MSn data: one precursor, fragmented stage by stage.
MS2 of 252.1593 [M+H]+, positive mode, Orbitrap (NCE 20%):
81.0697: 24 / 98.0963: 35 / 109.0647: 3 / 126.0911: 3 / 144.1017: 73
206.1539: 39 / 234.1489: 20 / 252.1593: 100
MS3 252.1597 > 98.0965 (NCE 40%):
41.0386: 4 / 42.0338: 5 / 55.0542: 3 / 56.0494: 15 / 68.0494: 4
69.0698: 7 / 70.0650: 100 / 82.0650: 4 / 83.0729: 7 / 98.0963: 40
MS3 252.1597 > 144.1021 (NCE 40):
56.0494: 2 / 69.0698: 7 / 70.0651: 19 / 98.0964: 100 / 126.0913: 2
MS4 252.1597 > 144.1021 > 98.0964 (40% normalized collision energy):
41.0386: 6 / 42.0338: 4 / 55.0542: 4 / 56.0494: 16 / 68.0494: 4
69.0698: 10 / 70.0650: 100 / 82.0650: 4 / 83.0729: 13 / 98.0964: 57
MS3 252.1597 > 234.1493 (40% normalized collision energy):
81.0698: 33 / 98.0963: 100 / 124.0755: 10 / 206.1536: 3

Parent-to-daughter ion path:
C14H22NO3+ -(C8H10O3)-> C6H12N+
C14H22NO3+ -(C7H8O)-> C7H14NO2+ -(CH2O2)-> C6H12N+
C14H22NO3+ -(H2O)-> C14H20NO2+
Formula	C14H21NO3
Smiles	CC1(C(=O)O)CCCN(C(=O)C2CC=CCC2)C1
Name	1-(cyclohex-3-ene-1-carbonyl)-3-methylpiperidine-3-carboxylic acid
